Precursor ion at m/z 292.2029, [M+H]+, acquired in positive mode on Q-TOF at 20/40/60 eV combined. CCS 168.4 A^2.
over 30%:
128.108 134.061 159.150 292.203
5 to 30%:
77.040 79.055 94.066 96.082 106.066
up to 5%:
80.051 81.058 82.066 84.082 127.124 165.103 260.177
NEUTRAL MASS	291.1947
PRECURSOR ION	C16H26N3O2+
FRAGMENTS	159.150 C8H19N2O+; 134.061 C8H8NO+; 128.108 C7H14NO+; 106.066 C7H8N+; 96.082 C6H10N+
FORMULA	C16H25N3O2
RDBE	6
GROUPS	amide; methoxy; tertiary amine; pyridine; pyrrolidine
SMILES	COC1CC(CN(C)C(=O)Cc2ccc(C)nc2)N(C)C1
